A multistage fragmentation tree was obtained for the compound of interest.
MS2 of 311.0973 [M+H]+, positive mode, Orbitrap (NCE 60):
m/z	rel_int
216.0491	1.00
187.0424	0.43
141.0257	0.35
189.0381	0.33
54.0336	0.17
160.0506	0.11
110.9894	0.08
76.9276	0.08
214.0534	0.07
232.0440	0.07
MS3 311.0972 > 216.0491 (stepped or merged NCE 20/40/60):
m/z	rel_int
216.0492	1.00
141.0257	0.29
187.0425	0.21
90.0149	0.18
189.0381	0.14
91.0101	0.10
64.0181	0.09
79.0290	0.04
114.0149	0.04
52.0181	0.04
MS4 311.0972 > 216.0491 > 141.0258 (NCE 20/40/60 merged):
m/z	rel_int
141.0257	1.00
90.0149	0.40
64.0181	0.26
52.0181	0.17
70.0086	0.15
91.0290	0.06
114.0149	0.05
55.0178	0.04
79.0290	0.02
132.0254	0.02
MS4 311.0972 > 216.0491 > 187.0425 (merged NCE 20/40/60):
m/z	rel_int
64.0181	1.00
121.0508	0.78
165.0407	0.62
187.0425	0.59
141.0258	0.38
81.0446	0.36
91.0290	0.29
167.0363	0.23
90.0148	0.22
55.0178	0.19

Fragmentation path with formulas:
C11H10F3N8+ -(C4H5N3)-> C7H5F3N5+
Neutral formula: C11H9F3N8. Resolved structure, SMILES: FC(F)(F)c1nnc2ccc(N3CC(n4nccn4)C3)nn12.
